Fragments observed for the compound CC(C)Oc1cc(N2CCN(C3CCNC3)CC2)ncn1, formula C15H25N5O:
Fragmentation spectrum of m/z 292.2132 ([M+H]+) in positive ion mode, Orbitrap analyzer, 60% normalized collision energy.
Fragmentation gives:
[181.1086, 100] (C8H13N4O+)
[164.0820, 219] (C8H10N3O+)
[138.0662, 999] (C6H8N3O+)
[111.0552, 180]
[110.0712, 61] (C5H8N3+)
[84.0807, 62] (C5H10N+)
[70.0650, 529] (C4H8N+)
[68.0494, 167] (C4H6N+)
